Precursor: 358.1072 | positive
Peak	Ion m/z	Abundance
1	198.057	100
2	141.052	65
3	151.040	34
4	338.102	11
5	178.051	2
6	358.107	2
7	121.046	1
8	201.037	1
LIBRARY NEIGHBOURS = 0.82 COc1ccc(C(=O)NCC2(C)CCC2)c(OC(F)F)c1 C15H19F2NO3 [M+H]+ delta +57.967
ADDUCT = [M+H]+
NEUTRAL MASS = 357.0988
FORMULA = C17H15F4NO3
PRECURSOR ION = C17H16F4NO3+
FRAGMENTS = 338.102 C17H15F3NO3+; 198.057 C9H9FNO3+; 151.040 C8H7O3+
SMILES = COc1cccc(C(=O)NC(C)c2ccc(F)cc2F)c1OC(F)F
INSTRUMENT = Bruker timsTOF Pro 2
COLLISION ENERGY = 20 eV
CCS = 175.4
